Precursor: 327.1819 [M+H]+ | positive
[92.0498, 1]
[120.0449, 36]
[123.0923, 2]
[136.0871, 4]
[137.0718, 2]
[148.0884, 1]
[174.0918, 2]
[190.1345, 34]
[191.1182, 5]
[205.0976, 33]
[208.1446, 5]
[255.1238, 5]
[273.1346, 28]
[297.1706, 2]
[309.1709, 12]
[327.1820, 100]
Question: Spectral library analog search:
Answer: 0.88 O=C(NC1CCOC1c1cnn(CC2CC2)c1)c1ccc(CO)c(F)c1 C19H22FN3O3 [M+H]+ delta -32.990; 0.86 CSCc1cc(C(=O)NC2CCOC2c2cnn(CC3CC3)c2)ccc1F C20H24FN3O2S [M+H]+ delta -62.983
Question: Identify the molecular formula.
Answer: C18H22N4O2
Question: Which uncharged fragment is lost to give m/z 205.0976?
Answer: C7H10N2
Question: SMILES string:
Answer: Cc1ccncc1C(=O)NC1CCOC1c1cnn(CC2CC2)c1
Question: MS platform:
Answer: Bruker timsTOF Pro 2
Question: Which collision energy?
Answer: 20 eV
Question: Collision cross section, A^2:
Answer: 186.2
